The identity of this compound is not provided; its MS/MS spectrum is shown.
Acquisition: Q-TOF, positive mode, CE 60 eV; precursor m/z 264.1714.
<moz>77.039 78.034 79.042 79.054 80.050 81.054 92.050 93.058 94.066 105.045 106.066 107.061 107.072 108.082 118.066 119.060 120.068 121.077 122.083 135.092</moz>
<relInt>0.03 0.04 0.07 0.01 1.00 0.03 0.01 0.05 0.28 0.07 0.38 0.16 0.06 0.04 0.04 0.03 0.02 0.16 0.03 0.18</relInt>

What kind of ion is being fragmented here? [M+H]+
State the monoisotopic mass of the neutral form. 263.1634
Which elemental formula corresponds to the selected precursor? C14H22N3O2+
Which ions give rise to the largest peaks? 106.066 C7H8N+, 94.066 C6H8N+, 80.050 C5H6N+
Annotation, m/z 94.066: C6H8N+
Which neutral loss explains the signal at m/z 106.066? C7H14N2O2
Which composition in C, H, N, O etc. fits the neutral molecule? C14H21N3O2
Anyone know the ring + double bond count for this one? 6
Structural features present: urea, pyridine
Assigned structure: CC(c1ccncc1)N(C)C(=O)NC1CCOCC1
